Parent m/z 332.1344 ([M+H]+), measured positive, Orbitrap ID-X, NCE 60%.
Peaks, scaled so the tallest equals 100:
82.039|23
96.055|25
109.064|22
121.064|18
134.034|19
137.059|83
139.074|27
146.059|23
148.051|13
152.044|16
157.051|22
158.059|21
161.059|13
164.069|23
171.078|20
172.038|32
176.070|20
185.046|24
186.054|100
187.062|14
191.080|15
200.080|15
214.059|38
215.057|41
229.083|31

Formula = C15H17N5O4
Groups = ester; methoxy; benzene ring
Smiles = C1(C)=C(C(=O)OC)C(c2ccc(OC)cc2OC)n2nnnc2N1
